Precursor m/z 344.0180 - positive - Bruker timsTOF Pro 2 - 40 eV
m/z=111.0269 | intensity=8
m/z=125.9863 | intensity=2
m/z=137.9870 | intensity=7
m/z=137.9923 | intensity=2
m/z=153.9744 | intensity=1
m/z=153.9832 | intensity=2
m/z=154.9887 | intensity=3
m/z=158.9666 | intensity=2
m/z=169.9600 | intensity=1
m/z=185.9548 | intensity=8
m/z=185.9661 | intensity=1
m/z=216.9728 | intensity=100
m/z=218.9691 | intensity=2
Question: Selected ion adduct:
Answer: [M+H]+
Question: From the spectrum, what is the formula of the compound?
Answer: C14H14ClNO3S2
Question: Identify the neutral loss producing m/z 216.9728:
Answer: C6H9NS
Question: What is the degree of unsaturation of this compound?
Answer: 8
Question: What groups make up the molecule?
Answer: amide; sulfone; benzene ring; thiophene; aryl chloride
Question: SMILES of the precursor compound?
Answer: O=S(C)(=O)c1cccc(Cl)c1C(=O)NCCc1cccs1
